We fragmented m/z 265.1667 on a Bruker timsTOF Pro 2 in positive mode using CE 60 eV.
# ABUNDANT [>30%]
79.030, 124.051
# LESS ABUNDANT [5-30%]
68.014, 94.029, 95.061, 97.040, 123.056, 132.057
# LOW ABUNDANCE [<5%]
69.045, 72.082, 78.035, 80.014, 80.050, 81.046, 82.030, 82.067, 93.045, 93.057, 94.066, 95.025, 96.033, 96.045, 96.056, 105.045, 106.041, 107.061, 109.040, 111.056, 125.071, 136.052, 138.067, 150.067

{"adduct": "[M+H]+", "formula": "C13H20N4O2", "smiles": "CCOc1cc(N2CC(NC3CCOC3)C2)ncn1", "name": "1-(6-ethoxypyrimidin-4-yl)-N-(oxolan-3-yl)azetidin-3-amine"}
